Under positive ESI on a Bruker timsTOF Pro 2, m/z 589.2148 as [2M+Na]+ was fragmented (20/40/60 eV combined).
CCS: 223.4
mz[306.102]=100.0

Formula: C16H14FN3O
